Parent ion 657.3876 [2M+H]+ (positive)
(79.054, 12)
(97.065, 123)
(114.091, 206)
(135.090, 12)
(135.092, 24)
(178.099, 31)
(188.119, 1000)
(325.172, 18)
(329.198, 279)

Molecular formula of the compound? C18H24N4O2
What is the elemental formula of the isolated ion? C36H49N8O4+
Key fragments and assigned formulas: 329.198 C18H25N4O2+, 188.119 C11H14N3+, 114.091 C6H12NO+, 97.065 C6H9O+
What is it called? 2-amino-N-[3-(3,5-dimethyl-1H-pyrazol-1-yl)phenyl]-2-(oxan-4-yl)acetamide
SMILES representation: c1cc(NC(=O)C(N)C2CCOCC2)cc(-n2nc(C)cc2C)c1
Instrument: Bruker timsTOF Pro 2
Collision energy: 60 eV
Collision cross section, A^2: 242.7
